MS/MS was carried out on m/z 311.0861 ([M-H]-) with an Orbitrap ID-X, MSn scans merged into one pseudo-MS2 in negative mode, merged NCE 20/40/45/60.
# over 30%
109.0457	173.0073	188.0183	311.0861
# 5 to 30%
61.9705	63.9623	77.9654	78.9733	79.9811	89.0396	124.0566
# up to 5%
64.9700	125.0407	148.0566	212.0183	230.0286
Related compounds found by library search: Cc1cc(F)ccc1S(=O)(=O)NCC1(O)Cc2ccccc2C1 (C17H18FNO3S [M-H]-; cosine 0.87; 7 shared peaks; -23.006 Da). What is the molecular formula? C14H17FN2O3S. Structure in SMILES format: Cc1cc(F)ccc1S(=O)(=O)NCC(O)c1cccn1C.
